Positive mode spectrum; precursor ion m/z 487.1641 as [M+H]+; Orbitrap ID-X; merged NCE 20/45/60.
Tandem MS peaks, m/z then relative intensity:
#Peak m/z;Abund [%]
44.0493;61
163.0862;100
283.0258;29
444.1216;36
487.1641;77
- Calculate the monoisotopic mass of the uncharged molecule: 486.1571
- Formula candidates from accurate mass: C26H23ClN6O2 (-0.6 ppm), C19H30F3N2O5PS (+0.6 ppm), C19H32Cl2F4O5 (+1.1 ppm), C17H30F4O9S (+4.4 ppm), C17H24F2N10OS2 (+5.0 ppm); 196 CHNOPSFCl formulas within 5 ppm
- Give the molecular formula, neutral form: C26H23ClN6O2
- Precursor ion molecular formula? C26H24ClN6O2+
- Product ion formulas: 444.1216 C24H19ClN5O2+; 44.0493 C2H6N+
- Chemical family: Benzenoids > Benzene and substituted derivatives > Anilides
- Substructures: amide, benzene ring, aryl chloride
- Which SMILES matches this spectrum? O=C(Nc1ccc(C2=NCCN2)cc1)c1ccc(C(=O)Nc2ccc(C3=NCCN3)cc2)c(Cl)c1
- Exam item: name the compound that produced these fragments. Wander
